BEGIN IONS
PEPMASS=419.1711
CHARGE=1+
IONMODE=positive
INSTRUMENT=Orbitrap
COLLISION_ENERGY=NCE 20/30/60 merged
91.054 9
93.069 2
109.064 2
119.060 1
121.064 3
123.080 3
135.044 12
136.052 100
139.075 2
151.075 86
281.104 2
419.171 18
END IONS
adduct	[M+H]+
formula	C23H22N4O4
name	N-[(2,3-DIMETHOXYPHENYL)METHYL]-3-[5-(4-METHOXYPHENYL)-1,3,4-OXADIAZOL-2-YL]PYRIDIN-2-AMINE
smiles	COc1ccc(-c2nnc(-c3cccnc3NCc3cccc(OC)c3OC)o2)cc1
